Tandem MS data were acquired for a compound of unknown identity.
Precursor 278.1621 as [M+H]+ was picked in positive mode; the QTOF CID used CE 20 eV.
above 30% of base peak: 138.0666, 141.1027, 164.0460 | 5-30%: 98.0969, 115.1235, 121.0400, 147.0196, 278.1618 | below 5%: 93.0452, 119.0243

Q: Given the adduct [M+H]+, what is the neutral mass? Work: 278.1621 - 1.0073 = 277.1548 Da.
formula_candidates=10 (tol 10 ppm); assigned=C13H19N5O2; error=+3.4 ppm; rdbe=7
My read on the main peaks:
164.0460 C7H6N3O2+, loss of C6H14N2
147.0196 C7H3N2O2+, loss of C6H17N3
141.1027 C7H13N2O+, loss of C6H7N3O
138.0666 C6H8N3O+, loss of C7H12N2O
115.1235 C6H15N2+, loss of C7H5N3O2
Observed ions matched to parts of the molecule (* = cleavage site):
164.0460 *C(=O)Nc1cccc(C(N)=O)n1
147.0196 *C(=O)Nc1cccc(C(*)=O)n1
141.1027 *C(=O)NC1CCN(C)CC1
138.0666 *Nc1cccc(C(N)=O)n1
ID: CN1CCC(NC(=O)Nc2cccc(C(N)=O)n2)CC1  FORMULA: C13H19N5O2
